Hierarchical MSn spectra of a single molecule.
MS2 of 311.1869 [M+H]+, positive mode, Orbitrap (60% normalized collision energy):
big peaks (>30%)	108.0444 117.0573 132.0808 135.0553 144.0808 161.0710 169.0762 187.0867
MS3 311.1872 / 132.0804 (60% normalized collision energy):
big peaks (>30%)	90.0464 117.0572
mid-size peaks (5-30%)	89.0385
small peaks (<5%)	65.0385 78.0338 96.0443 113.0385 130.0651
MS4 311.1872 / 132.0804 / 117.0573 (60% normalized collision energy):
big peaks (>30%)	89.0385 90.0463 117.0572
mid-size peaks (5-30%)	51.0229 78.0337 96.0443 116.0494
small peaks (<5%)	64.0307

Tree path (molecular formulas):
C18H23N4O+, minus C9H13N3O gives C9H10N+, minus CH3 gives C8H7N+
1. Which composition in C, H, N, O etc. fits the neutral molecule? C18H22N4O
2. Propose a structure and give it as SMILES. CN(C)C(=O)c1cccnc1N1CCC(c2ccccn2)CC1
